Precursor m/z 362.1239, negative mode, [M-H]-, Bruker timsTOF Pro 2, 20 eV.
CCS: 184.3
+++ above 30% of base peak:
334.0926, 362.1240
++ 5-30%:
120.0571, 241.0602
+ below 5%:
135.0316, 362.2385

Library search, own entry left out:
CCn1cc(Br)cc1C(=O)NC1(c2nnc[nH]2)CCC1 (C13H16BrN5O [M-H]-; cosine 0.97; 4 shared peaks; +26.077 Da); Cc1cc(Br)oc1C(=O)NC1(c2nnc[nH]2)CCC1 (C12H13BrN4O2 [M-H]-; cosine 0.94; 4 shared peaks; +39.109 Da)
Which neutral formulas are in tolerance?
C17H16F3N5O (+1.3 ppm), C13H21F4NO6 (+1.9 ppm), C10H22FN3O10 (+6.2 ppm); 86 CHNOPSFCl formulas within 10 ppm
Formula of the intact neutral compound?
C17H16F3N5O
Give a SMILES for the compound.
Cn1c(C(=O)NC2(c3nnc[nH]3)CCC2)cc2cc(C(F)(F)F)ccc21
